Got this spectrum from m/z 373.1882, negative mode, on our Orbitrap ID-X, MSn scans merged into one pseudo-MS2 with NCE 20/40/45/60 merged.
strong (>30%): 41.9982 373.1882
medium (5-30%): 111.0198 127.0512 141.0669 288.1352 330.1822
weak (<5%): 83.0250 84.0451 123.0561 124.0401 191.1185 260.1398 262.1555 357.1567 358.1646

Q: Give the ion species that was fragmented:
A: [M-H]-
Q: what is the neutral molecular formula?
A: C19H26N4O4
Q: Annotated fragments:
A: 330.1822 C18H24N3O3-, 288.1352 C15H18N3O3-, 141.0669 C6H9N2O2-, 127.0512 C5H7N2O2-, 41.9982 CNO-
Q: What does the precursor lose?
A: CHNO (isocyanic acid) to 330.1822
Q: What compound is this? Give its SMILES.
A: COc1ccccc1N1CCC(NC(=O)CN2C(=O)NC(C)(C)C2=O)CC1
